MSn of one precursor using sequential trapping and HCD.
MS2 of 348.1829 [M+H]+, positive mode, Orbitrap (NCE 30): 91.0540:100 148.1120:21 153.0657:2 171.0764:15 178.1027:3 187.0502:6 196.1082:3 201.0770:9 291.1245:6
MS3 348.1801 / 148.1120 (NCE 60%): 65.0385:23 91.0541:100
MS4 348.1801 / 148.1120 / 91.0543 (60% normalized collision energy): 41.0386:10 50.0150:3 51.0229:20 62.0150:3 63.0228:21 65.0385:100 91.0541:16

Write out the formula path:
C20H22N5O+, minus C10H8N4O gives C10H14N+, minus C3H7N gives C7H7+
Formula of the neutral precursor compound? C20H21N5O. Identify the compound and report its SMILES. O=C(NCc1ccnc(-n2cccn2)c1)N(Cc1ccccc1)C1CC1.
